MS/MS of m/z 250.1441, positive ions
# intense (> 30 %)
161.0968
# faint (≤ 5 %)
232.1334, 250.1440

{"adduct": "[M+H]+", "neutral_mass": "249.1365", "formula": "C14H19NO3", "neutral_losses": "H2O (water) to 232.1334", "smiles": "CC(C)(C)c1ccc(C(=O)NCCC(=O)O)cc1", "instrument": "Bruker timsTOF Pro 2", "collision_energy": "20 eV", "ccs": "164.1"}
